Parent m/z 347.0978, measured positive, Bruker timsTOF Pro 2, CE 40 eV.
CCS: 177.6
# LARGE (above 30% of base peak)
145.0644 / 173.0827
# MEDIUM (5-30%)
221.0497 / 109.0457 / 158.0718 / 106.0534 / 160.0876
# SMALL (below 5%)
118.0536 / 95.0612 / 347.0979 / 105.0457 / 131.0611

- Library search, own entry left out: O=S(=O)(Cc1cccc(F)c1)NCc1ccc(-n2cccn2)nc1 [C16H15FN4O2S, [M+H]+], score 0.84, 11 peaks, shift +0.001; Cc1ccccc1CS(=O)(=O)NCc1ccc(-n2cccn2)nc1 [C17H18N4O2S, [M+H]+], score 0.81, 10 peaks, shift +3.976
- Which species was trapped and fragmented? [M+H]+
- Molecular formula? C16H15FN4O2S
- Which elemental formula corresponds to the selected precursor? C16H16FN4O2S+
- Which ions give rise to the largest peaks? 221.0497 C9H9N4OS+; 173.0827 C9H9N4+; 158.0718 C9H8N3+; 109.0457 C7H6F+
- Best-matching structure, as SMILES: c1(CS(=O)(=O)NCc2ccc(-n3cccn3)nc2)ccccc1F
